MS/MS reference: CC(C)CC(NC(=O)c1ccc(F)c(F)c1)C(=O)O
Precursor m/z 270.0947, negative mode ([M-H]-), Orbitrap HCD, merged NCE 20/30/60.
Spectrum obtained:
# mz;RelativeIntensity;assignment
73.0076;3;C6H-
93.0138;32;C6H2F-
113.0200;100;C6H3F2-
157.0096;3;
226.1035;50;C12H14F2NO-
270.0930;24;C13H14F2NO3-
